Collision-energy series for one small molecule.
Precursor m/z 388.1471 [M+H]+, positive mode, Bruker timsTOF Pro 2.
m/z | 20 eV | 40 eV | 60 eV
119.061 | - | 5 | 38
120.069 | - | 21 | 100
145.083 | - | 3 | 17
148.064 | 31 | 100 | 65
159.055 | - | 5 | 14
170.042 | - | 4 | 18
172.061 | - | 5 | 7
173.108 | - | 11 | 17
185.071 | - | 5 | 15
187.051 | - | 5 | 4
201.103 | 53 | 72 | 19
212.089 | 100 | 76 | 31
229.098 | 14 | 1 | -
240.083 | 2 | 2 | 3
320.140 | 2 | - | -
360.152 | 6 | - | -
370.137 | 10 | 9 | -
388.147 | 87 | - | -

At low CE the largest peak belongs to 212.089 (C11H12F2NO+); by high CE, 120.069 (C7H8N2+) is largest.
FRAGMENTS: 229.098 C13H13N2O2+; 212.089 C11H12F2NO+; 201.103 C12H13N2O+; 185.071 C11H9N2O+; 173.108 C11H13N2+; 170.042 C8H6F2NO+; 159.055 C9H7N2O+; 148.064 C8H8N2O+
FORMULA: C20H19F2N3O3
SMILES: O=C1Cc2cc(NC3CCCN(c4ccc(OC(F)F)cc4)C3=O)ccc2N1
